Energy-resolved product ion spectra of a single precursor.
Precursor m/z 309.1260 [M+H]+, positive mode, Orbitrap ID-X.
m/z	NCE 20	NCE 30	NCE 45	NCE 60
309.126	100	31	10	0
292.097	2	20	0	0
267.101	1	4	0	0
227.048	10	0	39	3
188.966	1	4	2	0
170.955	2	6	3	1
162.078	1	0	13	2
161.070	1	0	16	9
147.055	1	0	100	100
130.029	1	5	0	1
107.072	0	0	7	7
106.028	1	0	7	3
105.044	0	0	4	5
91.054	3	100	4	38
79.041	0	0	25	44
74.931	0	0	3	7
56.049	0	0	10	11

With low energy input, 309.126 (C15H21N2O3S+) is the prominent product ion; with high energy input, 147.055 (C8H7N2O+) is.
Formula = C15H20N2O3S
Smiles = C1(S(=O)(=O)C2CCCCC2)CN(C(=O)c2cccnc2)C1
